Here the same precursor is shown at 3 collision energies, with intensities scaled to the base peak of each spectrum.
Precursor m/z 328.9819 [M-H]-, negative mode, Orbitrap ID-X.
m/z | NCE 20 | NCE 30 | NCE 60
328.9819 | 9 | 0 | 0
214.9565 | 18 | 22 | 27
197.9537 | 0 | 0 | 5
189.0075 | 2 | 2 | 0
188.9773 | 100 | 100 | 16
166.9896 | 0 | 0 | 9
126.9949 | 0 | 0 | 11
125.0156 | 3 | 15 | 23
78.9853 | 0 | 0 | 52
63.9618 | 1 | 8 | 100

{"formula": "C12H11ClN2O3S2", "smiles": "c1(NC(=O)CS(=O)(=O)c2ccc(Cl)cc2)nc(C)cs1"}
